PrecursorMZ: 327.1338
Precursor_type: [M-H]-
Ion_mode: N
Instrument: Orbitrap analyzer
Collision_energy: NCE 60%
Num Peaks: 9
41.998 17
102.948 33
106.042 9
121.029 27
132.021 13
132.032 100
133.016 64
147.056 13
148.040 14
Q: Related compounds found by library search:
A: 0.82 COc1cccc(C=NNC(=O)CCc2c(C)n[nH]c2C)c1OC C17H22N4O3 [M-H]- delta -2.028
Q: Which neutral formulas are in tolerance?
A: C14H24F3O3P (-1.3 ppm), C16H19F3N2O2 (+3.7 ppm), C18H20N2O4 (-3.8 ppm); 24 CHNOPSFCl formulas within 5 ppm
Q: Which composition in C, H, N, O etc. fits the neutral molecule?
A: C18H20N2O4
Q: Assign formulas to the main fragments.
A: 148.040 C8H6NO2-; 147.056 C8H7N2O-; 132.021 C8H4O2-; 121.029 C7H5O2-; 41.998 CNO-
Q: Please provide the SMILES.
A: COc1ccc(CC(=O)NN=Cc2cccc(OC)c2OC)cc1
